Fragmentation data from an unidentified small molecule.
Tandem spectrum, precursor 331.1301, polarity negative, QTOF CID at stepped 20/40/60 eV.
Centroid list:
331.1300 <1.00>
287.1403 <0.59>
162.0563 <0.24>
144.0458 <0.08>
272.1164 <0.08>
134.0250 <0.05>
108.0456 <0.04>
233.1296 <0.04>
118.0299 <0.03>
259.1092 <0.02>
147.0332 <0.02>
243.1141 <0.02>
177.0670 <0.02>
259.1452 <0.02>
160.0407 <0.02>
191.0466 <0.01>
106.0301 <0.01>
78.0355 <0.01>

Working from [M-H]-: M = 331.1301 + 1.0073 = 332.1374 Da.
Mass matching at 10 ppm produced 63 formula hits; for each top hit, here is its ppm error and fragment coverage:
C17H20N2O5 +0.5 ppm, 100%
C15H22F2N2O2S +1.1 ppm, 99%
C10H20N8O3S -1.6 ppm, 100%
C12H21ClN6O3 +3.0 ppm, 91%
C11H21N6O4P +3.6 ppm, 100%
Candidate C17H20N2O5 preferred (+0.5 ppm, RDBE 9); candidates such as C10H20N8O3S achieve the same coverage only with more heteroatom kinds.
MS2 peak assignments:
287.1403 C16H19N2O3-, loss of carbon dioxide (CO2)
272.1164 C15H16N2O3-, loss of C2H3O2
162.0563 C9H8NO2-, loss of C8H11NO3
144.0458 C9H6NO-, loss of C8H13NO4
134.0250 C7H4NO2-, loss of C10H15NO3
Product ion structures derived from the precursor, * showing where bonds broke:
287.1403 *C1(C)CCCN(C(=O)c2cccc3c2OC(C)C(=O)N3)C1
162.0563 *c1cccc2c1OC(C)C(=O)N2
Formula C17H20N2O5 - structure CC1Oc2c(cccc2C(=O)N2CCCC(C)(C(=O)O)C2)NC1=O.
